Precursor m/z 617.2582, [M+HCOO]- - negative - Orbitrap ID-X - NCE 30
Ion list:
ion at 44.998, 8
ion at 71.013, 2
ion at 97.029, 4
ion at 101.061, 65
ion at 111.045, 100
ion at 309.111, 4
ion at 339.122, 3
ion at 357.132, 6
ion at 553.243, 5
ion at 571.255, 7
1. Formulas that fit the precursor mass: C28H35ClF2N8O (+1.7 ppm), C30H41ClN4O3S (+2.1 ppm), C31H40O10 (-3.8 ppm), C33H39F3O3S (+4.9 ppm); 232 CHNOPSFCl formulas within 5 ppm
2. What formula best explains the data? C31H40O10
3. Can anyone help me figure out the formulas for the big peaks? 571.255 C31H39O10-, 357.132 C20H21O6-, 111.045 C6H7O2-, 101.061 C5H9O2-, 44.998 CHO2-
4. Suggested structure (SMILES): CCC(C)C(=O)OC1CC(O)C23C4OCC5(C(O)CC2C1(C)C(O)O4)C3C(=O)CC1(C)C(c2ccoc2)CC2OC215
